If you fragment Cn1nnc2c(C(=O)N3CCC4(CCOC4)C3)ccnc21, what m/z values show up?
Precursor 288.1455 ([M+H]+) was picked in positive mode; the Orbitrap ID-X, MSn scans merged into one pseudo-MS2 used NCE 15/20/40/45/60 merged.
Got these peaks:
pk 51.0230 9 "C4H3+"
pk 78.0339 60 "C5H4N+"
pk 91.0543 2 "C7H7+"
pk 121.0396 4
pk 151.0615 4
pk 178.0724 3 "C7H8N5O+"
pk 179.0565 42
pk 190.0724 5 "C8H8N5O+"
pk 288.1458 100 "C14H18N5O2+"
